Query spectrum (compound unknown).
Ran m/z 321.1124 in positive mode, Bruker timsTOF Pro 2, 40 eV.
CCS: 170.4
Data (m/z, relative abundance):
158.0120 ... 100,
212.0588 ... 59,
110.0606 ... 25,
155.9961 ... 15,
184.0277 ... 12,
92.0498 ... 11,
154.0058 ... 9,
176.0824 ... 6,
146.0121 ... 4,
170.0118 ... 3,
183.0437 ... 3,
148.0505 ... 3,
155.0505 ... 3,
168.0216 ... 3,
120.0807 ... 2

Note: [M+H]+ assumed; M = 321.1124 - 1.0073 = 320.1051 Da.
69 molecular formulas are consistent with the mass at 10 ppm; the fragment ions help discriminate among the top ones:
C13H16N6O2S -1.3 ppm, 100%
C8H17ClN10S +1.4 ppm, 100%
C15H17ClN4O2 +3.5 ppm, 100%
The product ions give C15H17ClN4O2 and C13H16N6O2S the same support; formula: C15H17ClN4O2 (+3.5 ppm, RDBE 9).
Consistent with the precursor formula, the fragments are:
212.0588 C9H11ClN3O+, loss of C6H7NO
184.0277 C7H7ClN3O+, loss of C8H11NO
176.0824 C9H10N3O+, loss of C6H8ClNO
170.0118 C6H5ClN3O+, loss of C9H13NO
158.0120 C5H5ClN3O+, loss of C10H13NO
155.9961 C5H3ClN3O+, loss of C10H15NO
146.0121 C4H5ClN3O+, loss of C11H13NO
110.0606 C6H8NO+, loss of C9H10ClN3O
92.0498 C6H6N+, loss of C9H12ClN3O2
Possible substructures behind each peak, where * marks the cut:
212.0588 *C1CCN(c2cn[nH]c(=O)c2Cl)CC1
176.0824 *c1c(N2CCC(*)CC2)cn[nH]c1=O
146.0121 *N(*)c1cn[nH]c(=O)c1Cl
110.0606 *Oc1cccc(C)n1
Solution: 4-chloro-5-{4-[(6-methylpyridin-2-yl)oxy]piperidin-1-yl}-2,3-dihydropyridazin-3-one (C15H17ClN4O2), SMILES Cc1cccc(OC2CCN(c3cn[nH]c(=O)c3Cl)CC2)n1.
